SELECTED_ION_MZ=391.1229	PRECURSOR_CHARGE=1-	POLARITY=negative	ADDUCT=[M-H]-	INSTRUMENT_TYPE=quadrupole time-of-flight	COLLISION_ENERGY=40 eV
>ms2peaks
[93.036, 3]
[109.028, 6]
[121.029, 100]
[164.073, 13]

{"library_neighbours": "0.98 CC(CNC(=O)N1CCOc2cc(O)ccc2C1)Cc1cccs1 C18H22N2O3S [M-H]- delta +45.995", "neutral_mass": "392.1303", "formula": "C20H22ClFN2O3", "groups": "phenol, urea, benzene ring, aryl fluoride, aryl chloride", "smiles": "CC(C)(CNC(=O)N1CCOc2cc(O)ccc2C1)c1cccc(Cl)c1F", "name": "N-[2-(3-chloro-2-fluorophenyl)-2-methylpropyl]-8-hydroxy-2,3,4,5-tetrahydro-1,4-benzoxazepine-4-carboxamide"}
